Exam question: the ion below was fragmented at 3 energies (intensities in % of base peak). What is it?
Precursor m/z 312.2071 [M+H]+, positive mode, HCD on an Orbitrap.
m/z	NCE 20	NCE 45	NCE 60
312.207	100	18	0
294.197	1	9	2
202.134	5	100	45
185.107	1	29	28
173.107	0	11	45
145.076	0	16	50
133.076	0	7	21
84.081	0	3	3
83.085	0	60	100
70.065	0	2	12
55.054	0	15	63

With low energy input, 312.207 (C19H26N3O+) is the prominent product ion; with high energy input, 83.085 (C6H11+) is.
formula: C19H25N3O
smiles: O=C(C1CCCCC1)N1CCCC(c2nc3ccccc3[nH]2)C1
